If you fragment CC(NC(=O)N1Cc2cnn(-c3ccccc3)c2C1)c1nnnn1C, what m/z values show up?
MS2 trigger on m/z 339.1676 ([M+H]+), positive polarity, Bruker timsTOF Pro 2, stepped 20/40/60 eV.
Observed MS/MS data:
	186.104 1.00 "C11H12N3+"
	212.083 0.81 "C12H10N3O+"
	169.077 0.51 "C11H9N2+"
	154.073 0.47 "C5H8N5O+"
	157.077 0.20 "C10H9N2+"
	115.055 0.18
	142.065 0.16 "C10H8N+"
	130.066 0.15
